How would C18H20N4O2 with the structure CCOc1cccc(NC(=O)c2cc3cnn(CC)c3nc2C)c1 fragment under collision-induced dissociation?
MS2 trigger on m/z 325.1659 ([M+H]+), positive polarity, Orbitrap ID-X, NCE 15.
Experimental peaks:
(188.082,10) [C10H10N3O+],(325.166,100) [C18H21N4O2+]
